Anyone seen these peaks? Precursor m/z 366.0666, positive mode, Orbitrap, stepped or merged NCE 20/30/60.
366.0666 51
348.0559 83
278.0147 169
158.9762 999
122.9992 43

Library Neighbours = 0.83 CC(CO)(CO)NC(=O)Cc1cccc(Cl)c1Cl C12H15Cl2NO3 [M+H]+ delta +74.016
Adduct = [M+H]+
Neutral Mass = 365.0585
Formula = C18H17Cl2NO3
Neutral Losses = H2O (water) to 348.0559
Smiles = CC(C)C(=O)Nc1cccc(C(=O)OCc2ccc(Cl)c(Cl)c2)c1
